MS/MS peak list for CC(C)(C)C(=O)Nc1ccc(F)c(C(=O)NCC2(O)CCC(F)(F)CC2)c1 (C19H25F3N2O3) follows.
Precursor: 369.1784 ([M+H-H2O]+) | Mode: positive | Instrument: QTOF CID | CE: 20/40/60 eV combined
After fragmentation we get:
[95.029,10.7]; [110.040,18.0]; [111.061,22.7]; [131.065,8.6]; [196.111,10.4]; [201.038,10.4]; [222.094,100.0]; [223.089,4.2]; [239.119,24.7]; [329.167,6.7]; [349.173,44.4]; [369.179,93.6]
